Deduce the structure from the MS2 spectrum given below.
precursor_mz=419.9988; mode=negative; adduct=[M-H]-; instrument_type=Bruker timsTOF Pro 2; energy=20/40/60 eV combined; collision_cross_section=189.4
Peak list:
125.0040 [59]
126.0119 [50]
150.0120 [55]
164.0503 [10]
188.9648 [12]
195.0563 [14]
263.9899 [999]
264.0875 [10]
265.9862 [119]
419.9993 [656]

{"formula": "C18H13Cl2N3O3S", "smiles": "O=C(Nc1cccnc1)c1cc(S(=O)(=O)Nc2ccc(Cl)cc2)ccc1Cl"}
